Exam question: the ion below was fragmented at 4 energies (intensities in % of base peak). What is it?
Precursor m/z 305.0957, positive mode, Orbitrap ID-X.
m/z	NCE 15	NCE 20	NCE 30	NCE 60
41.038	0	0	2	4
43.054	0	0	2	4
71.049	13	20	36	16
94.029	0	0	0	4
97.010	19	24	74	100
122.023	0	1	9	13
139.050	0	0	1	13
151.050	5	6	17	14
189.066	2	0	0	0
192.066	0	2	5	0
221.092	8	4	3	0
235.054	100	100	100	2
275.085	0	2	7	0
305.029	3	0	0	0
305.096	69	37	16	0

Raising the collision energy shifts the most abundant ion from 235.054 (C11H11N2O2S+) to 97.010 (C5H5S+).
Ion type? [M+H]+
Anyone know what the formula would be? C15H16N2O3S
Identify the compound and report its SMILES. O=C(NCc1cccs1)c1ccnc(OC2CCOC2)c1
